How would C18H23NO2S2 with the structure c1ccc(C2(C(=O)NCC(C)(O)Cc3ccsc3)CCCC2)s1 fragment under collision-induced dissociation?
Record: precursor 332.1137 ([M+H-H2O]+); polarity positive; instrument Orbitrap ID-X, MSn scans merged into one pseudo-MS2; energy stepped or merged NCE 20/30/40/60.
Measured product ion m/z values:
high	97.0105 [C5H5S+] 151.0575 [C9H11S+] 137.0419 [C8H9S+] 332.1142 [C18H22NOS2+]
mid	67.0540 [C5H7+] 208.0793 [C11H14NOS+] 53.0385 [C4H5+] 44.9793 103.0540 58.9948
low	77.0384 [C6H5+] 91.0541 209.0266 95.0490 [C6H7O+] 196.0790 [C10H14NOS+] 93.0697 135.0261 [C8H7S+] 79.0541 [C6H7+]
